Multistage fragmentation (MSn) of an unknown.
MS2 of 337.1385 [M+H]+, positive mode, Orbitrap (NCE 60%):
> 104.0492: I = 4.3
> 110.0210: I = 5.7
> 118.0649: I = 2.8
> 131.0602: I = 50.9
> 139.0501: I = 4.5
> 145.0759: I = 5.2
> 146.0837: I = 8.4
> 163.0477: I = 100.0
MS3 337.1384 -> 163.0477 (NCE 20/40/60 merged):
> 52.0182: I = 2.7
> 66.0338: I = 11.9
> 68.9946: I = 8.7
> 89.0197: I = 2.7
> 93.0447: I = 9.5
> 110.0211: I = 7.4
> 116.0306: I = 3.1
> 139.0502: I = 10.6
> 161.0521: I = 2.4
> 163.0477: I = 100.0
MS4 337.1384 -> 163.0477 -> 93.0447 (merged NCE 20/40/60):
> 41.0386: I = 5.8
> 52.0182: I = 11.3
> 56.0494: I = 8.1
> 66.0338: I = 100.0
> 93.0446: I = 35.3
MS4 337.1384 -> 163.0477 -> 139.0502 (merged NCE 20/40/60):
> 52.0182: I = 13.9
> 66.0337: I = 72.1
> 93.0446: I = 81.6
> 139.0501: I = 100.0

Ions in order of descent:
C15H16F3N6+ -(C9H10N4)-> C6H6F3N2+ -(CHF3)-> C5H5N2+
Identify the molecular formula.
C15H15F3N6
SMILES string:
n1(Cc2cc(C(F)(F)F)nn2C)cc(-c2cccc(NC)c2)nn1
